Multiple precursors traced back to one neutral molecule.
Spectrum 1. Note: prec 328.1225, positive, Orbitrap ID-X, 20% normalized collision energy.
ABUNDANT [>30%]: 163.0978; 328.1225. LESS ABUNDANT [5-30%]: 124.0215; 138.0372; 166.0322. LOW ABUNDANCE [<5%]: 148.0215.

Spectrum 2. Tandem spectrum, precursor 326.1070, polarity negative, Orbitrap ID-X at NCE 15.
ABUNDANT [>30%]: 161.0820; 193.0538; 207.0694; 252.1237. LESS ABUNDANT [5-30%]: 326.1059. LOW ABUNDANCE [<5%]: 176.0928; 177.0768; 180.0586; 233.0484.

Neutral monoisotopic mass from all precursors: 327.1152 from 328.1225 as [M+H]+; 327.1143 from 326.1070 as [M-H]-.
{"formula": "C16H17N5OS", "fragments": "from the [M+H]+ precursor, 166.0322 C8H8NOS+; 163.0978 C8H11N4+; 148.0215 C8H6NS+; 138.0372 C7H8NS+", "smiles": "CC(C)c1nnc2ccc(SCC(=O)Nc3ccccc3)nn12"}
